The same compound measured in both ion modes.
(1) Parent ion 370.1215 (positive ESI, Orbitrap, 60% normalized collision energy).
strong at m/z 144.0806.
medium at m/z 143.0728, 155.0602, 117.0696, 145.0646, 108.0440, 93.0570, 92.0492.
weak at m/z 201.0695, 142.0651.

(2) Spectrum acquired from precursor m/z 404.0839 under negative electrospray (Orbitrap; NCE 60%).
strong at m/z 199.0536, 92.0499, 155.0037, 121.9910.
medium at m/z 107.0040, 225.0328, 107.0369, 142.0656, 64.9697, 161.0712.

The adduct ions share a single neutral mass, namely 369.1142 from 370.1215 as [M+H]+; 369.1145 from 404.0839 as [M+Cl]-.
Q: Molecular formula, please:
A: C19H19N3O3S
Q: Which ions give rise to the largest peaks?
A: from the [M+Cl]- precursor, 107.0040 C2H5NO2S-; 64.9697 HO2S-
Q: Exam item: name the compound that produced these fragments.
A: N-ethyl-4-[(naphthalen-1-ylcarbamoyl)amino]benzenesulfonamide
Q: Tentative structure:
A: CCNS(=O)(=O)c1ccc(NC(=O)Nc2cccc3ccccc23)cc1
